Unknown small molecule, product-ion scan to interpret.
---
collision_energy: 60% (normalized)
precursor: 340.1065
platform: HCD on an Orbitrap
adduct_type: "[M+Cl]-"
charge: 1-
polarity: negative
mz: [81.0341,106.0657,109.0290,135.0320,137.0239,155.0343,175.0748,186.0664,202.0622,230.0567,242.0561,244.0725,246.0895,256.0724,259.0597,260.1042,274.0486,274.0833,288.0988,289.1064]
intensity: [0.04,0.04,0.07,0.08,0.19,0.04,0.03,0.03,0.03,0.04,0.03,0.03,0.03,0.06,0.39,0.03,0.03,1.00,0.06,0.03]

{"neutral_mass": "305.1376", "precursor_ion": "C15H19ClN3O4-", "formula": "C15H19N3O4", "smiles": "COc1cc(C(=O)Nc2cc(C)nn2C)cc(OC)c1OC"}
